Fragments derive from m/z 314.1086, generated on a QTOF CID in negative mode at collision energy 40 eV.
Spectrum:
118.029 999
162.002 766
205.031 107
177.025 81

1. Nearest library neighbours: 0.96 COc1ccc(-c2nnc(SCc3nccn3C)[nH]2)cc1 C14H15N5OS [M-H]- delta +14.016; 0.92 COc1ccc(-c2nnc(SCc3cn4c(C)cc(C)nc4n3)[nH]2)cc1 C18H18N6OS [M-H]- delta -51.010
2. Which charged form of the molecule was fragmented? [M-H]-
3. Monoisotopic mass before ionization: 315.1154
4. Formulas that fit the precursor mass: C15H17N5OS (+1.6 ppm), C9H22ClN5O3S (+8.5 ppm), C19H19ClFN (-9.9 ppm); 42 CHNOPSFCl formulas within 10 ppm
5. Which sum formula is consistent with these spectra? C15H17N5OS
6. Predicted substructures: methoxy; thioether; benzene ring; imidazole
7. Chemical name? 3-{[(1-ethyl-1H-imidazol-2-yl)methyl]sulfanyl}-5-(4-methoxyphenyl)-4H-1,2,4-triazole
8. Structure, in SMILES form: COc1ccc(-c2nnc(SCc3nccn3CC)[nH]2)cc1
